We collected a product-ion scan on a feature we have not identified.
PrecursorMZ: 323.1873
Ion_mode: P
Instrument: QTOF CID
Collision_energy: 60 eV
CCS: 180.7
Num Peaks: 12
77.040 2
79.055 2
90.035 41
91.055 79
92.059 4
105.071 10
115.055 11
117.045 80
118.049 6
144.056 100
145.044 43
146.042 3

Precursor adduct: [M+H]+. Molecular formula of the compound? C19H22N4O. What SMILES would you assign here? CN(C)CC(Cc1ccccc1)NC(=O)c1cccc2cn[nH]c12. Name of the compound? N-[1-(dimethylamino)-3-phenylpropan-2-yl]-1H-indazole-7-carboxamide.
